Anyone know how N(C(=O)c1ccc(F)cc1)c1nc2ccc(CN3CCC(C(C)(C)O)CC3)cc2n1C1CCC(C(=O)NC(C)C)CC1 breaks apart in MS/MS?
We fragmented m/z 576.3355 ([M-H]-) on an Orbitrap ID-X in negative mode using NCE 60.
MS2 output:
144.057 4
146.072 3
171.044 19
172.051 5
203.033 4
266.073 7
267.080 93
268.088 11
299.070 26
313.166 84
348.151 2
391.194 2
409.203 100
419.187 2
434.211 5
576.333 3
